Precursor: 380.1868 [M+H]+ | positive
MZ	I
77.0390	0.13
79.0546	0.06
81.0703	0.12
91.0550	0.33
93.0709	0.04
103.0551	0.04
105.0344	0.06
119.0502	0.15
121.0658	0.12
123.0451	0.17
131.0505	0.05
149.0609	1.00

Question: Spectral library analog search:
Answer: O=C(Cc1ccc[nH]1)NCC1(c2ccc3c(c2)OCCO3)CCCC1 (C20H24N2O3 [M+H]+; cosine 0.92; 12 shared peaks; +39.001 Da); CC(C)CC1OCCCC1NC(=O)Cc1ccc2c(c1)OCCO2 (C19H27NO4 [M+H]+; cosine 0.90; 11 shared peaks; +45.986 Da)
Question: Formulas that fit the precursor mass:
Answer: C11H28F2N5O5P (-0.2 ppm), C23H25NO4 (+3.1 ppm), C18H23F2N5O2 (-6.5 ppm); 67 CHNOPSFCl formulas within 10 ppm
Question: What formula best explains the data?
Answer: C23H25NO4
Question: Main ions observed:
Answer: 149.0609 C9H9O2+, 123.0451 C7H7O2+, 121.0658 C8H9O+, 119.0502 C8H7O+, 105.0344 C7H5O+, 91.0550 C7H7+, 81.0703 C6H9+, 77.0390 C6H5+
Question: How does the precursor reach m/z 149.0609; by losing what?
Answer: C14H17NO2
Question: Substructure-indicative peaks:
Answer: 91.0550 = benzyl/tropylium, 77.0390 = phenyl
Question: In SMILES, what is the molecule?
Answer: O=C(NCC1(c2ccc3c(c2)OCCO3)CCCC1)C1Cc2ccccc2O1
Question: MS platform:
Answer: Bruker timsTOF Pro 2
Question: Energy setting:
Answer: 60 eV
Question: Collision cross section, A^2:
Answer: 186.3
